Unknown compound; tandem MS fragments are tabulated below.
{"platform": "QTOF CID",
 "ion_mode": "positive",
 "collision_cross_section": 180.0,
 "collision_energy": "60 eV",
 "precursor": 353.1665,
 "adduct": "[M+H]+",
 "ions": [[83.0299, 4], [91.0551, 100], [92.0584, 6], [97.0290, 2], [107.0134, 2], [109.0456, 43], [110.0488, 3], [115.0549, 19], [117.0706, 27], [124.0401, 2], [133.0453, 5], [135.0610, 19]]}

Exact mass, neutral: 352.1587. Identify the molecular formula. C21H21FN2O2. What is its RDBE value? 12. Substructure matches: amide; primary amine; benzene ring; furan; aryl fluoride. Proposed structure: NCc1cc(C(=O)NC(CCc2cccc(F)c2)c2ccccc2)co1.
